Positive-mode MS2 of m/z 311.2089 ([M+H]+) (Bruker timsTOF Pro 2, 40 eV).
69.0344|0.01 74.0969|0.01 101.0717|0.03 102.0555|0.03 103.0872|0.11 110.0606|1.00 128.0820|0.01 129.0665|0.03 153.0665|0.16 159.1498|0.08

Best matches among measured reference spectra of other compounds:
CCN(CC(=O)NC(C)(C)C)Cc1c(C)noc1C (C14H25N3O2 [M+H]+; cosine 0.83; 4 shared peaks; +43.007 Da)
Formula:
C15H26N4O3
Any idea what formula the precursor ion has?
C15H27N4O3+
What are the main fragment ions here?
159.1498 C8H19N2O+; 153.0665 C7H9N2O2+; 110.0606 C6H8NO+; 103.0872 C4H11N2O+
Present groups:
amide; urea
Structure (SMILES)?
CCN(CC(=O)NC(C)(C)C)C(=O)NCc1nc(C)c(C)o1
